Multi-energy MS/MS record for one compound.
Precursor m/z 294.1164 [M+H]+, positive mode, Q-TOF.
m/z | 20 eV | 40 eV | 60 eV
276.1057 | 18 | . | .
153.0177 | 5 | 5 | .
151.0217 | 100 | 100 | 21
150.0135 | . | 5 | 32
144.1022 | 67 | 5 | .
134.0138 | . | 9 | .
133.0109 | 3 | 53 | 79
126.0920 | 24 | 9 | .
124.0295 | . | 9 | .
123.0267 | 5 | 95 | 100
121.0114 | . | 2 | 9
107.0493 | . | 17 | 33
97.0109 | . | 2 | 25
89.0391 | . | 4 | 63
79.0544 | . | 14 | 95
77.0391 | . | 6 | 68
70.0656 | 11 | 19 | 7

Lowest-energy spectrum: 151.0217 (C8H7OS+) on top. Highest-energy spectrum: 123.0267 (C7H7S+) on top.
- For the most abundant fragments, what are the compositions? 276.1057 C15H18NO2S+; 151.0217 C8H7OS+; 150.0135 C8H6OS+; 144.1022 C7H14NO2+; 133.0109 C8H5S+; 126.0920 C7H12NO+; 123.0267 C7H7S+; 107.0493 C7H7O+
- Formula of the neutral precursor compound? C15H19NO3S
- Any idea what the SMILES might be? CC(CN(C(=O)C1CC1c1ccsc1)C1CC1)C(=O)O
